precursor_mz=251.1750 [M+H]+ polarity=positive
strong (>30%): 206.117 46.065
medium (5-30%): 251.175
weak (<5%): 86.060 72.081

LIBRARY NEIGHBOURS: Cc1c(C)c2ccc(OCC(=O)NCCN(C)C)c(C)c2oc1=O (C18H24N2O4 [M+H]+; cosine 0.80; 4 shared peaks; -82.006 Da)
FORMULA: C14H22N2O2
FRAGMENTS: 206.117 C12H16NO2+, 46.065 C2H8N+
NEUTRAL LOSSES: C2H7N (dimethylamine or ethylamine) to 206.117
CLASS: Phenoxy compounds
GROUPS: tertiary amine; carbamate; benzene ring
SMILES: CCN(C)C(=O)Oc1cccc(C(C)N(C)C)c1
NAME: rivastigmine
INSTRUMENT: Orbitrap ID-X
COLLISION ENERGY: NCE 15%
